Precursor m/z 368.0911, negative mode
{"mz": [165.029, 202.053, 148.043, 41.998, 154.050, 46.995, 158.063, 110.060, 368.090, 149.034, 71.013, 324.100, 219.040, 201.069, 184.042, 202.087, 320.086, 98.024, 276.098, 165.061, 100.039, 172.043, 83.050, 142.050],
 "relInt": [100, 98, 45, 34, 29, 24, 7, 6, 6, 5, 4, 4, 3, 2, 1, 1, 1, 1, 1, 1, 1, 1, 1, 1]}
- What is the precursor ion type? [M-H]-
- Monoisotopic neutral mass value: 369.0995
- Formula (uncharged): C15H19N3O6S
- Structurally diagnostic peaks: 41.998 = cyanate
- SMILES: CSCCC(NC(=O)CCNC(=O)c1ccc([N+](=O)[O-])cc1)C(=O)O
- Instrument: Orbitrap ID-X
- Collision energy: NCE 30
